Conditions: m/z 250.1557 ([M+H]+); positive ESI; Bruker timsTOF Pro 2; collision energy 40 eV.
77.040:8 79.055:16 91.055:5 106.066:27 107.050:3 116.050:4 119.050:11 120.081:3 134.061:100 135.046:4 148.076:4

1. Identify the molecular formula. C13H19N3O2
2. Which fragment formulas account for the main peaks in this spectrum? 134.061 C8H8NO+; 119.050 C8H7O+; 106.066 C7H8N+; 79.055 C6H7+; 77.040 C6H5+
3. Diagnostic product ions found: 91.055 = benzyl/tropylium; 77.040 = phenyl
4. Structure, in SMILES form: CC(C)NC(=O)N(C)Cc1cccc(C(N)=O)c1
